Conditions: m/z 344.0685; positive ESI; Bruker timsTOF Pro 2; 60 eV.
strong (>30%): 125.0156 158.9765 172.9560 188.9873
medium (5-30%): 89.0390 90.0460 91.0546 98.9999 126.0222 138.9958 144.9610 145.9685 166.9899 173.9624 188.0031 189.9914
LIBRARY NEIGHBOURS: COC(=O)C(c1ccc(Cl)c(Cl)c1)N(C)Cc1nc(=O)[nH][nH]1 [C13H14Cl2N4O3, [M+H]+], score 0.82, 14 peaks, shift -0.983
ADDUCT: [M+H]+
CANDIDATE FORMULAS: C13H15Cl2N5O2 (+2.8 ppm), C12H9N9O2S (+3.6 ppm), C8H14F5N3O4S (-3.8 ppm); 104 CHNOPSFCl formulas within 10 ppm
FORMULA: C13H15Cl2N5O2
PRECURSOR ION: C13H16Cl2N5O2+
FRAGMENTS: 188.9873 C8H7Cl2O+; 172.9560 C7H3Cl2O+; 158.9765 C7H5Cl2+; 125.0156 C7H6Cl+; 91.0546 C7H7+
DIAGNOSTIC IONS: 125.0156 = chlorobenzyl; 91.0546 = benzyl/tropylium
NAME: methyl 2-(3,4-dichlorophenyl)-2-{methyl[(2-methyl-2H-1,2,3,4-tetrazol-5-yl)methyl]amino}acetate
SMILES: COC(=O)C(c1ccc(Cl)c(Cl)c1)N(C)Cc1nnn(C)n1
